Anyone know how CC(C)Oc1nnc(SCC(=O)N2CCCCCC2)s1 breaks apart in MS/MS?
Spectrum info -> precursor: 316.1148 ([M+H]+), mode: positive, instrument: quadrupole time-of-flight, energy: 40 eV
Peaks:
large:
174.9635	172.0797	146.9687	100.1124	98.0969
medium:
176.9592	144.0846	126.0919	71.0240
small:
102.9965	87.0011	84.0811	83.0857	76.9514
CCS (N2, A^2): 175.5
